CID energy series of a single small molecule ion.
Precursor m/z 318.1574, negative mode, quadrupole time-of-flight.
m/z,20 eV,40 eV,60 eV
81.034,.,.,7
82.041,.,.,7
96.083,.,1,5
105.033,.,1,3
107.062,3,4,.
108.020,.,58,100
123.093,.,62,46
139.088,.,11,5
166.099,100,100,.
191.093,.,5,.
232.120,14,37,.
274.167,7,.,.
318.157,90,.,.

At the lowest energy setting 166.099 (C8H12N3O-) is the base peak; at the highest, 108.020 (C4H2N3O-) is.
adduct: [M-H]-
fragments: 232.120 C11H14N5O-, 166.099 C8H12N3O-, 139.088 C7H11N2O-, 123.093 C7H11N2-, 108.020 C4H2N3O-
formula: C15H21N5O3
smiles: CC(C)Cn1cc(C(=O)Nc2ccn(C(C)(C)C(=O)O)n2)cn1
